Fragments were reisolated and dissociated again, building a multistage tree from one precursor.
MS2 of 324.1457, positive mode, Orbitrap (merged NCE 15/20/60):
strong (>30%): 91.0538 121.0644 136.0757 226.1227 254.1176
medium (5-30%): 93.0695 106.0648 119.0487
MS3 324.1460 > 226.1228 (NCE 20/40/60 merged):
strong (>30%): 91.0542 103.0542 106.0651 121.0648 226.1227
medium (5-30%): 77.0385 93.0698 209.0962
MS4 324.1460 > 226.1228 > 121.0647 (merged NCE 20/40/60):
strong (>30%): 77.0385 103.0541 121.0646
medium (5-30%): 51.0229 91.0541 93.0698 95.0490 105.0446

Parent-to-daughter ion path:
C17H18N5O2+ -(C2H2N4O)-> C15H16NO+ -(C7H7N)-> C8H9O+
ADDUCT	[M+H]+
FORMULA	C17H17N5O2
CLASS	Phenylacetamides
SMILES	O=C(NCCc1ccc(O)cc1)C(c1ccccc1)n1cnnn1
